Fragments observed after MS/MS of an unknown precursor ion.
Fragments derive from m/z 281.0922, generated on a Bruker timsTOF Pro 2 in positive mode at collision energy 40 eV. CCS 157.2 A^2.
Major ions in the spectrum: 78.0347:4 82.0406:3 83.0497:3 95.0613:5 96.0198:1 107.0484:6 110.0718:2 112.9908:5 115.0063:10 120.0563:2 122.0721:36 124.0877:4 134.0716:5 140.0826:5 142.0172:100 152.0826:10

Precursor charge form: [M+H]+. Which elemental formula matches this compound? C11H13ClN6O. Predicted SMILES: O1CCC(CNc2ncc(Cl)cn2)C1c1ncn[nH]1.
